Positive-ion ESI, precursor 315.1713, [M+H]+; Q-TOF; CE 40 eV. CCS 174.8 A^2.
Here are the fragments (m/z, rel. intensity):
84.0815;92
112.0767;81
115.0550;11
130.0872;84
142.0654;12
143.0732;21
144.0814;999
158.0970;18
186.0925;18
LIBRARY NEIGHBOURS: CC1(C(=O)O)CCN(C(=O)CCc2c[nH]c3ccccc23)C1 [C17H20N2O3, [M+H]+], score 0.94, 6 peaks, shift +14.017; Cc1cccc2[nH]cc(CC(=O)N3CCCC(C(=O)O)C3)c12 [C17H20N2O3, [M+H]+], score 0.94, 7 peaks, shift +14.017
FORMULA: C18H22N2O3
FRAGMENTS: 144.0814 C10H10N+, 130.0872 C6H12NO2+, 112.0767 C6H10NO+, 84.0815 C5H10N+
SMILES: Cc1cccc2c(CCC(=O)N3CCC(C)(C(=O)O)C3)c[nH]c12
